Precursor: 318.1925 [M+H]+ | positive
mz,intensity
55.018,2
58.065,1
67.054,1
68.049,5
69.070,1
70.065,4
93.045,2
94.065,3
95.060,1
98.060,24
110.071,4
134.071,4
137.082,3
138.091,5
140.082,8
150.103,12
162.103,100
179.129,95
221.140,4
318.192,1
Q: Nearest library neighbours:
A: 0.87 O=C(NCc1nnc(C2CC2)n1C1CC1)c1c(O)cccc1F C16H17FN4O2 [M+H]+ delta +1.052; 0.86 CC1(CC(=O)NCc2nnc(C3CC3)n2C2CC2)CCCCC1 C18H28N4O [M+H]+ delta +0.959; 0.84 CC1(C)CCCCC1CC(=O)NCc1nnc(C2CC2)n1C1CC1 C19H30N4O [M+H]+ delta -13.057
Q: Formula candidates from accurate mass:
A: C16H23N5O2 (+0.2 ppm), C16H31NOS2 (+1.6 ppm), C11H23F4N5O (+4.3 ppm); 9 CHNOPSFCl formulas within 5 ppm
Q: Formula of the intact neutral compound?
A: C16H23N5O2
Q: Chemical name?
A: N-[(4,5-dicyclopropyl-4H-1,2,4-triazol-3-yl)methyl]-2-(6-oxopiperidin-2-yl)acetamide
Q: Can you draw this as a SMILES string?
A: O=C(CC1CCCC(=O)N1)NCc1nnc(C2CC2)n1C1CC1
Q: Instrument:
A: Orbitrap ID-X
Q: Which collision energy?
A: NCE 45%
